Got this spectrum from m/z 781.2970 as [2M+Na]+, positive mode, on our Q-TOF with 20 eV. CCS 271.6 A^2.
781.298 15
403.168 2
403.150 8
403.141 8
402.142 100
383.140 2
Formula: C21H21N3O4
Precursor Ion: C42H42N6NaO8+
Fragments: 402.142 C21H21N3NaO4+
